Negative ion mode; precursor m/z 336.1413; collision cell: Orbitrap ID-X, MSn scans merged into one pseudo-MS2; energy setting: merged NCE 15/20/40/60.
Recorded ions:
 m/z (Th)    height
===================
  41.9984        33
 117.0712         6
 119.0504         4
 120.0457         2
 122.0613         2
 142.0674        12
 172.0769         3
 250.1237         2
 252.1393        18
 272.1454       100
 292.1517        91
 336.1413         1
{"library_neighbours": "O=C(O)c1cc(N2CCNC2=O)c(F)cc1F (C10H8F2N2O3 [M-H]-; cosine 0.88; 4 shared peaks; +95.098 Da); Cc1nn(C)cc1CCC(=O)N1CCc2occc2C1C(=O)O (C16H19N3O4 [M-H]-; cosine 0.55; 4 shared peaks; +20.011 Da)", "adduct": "[M-H]-", "formula": "C18H21F2NO3", "precursor_ion": "C18H20F2NO3-", "fragments": "292.1517 C17H20F2NO-, 272.1454 C17H19FNO-, 252.1393 C17H18NO-, 142.0674 C7H9FNO-, 41.9984 CNO-", "groups": "carboxylic acid; amide; benzene ring; pyrrolidine", "smiles": "O=C(C1CCC(F)(F)CC1)N1CCC(C(=O)O)(c2ccccc2)C1"}
